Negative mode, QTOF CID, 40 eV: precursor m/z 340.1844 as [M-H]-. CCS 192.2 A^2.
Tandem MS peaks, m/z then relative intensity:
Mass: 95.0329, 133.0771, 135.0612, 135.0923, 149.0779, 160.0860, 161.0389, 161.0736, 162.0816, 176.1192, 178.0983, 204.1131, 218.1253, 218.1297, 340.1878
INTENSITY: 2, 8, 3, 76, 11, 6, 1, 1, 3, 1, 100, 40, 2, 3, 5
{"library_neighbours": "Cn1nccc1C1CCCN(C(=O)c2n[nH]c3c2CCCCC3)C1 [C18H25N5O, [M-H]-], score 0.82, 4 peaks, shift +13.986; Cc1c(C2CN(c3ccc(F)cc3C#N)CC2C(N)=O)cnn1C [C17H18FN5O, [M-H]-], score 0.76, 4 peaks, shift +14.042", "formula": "C20H24FN3O", "rdbe": "10", "smiles": "CC1CCc2n[nH]c(C(=O)N3CC(c4ccc(F)cc4)CC3C)c2C1"}
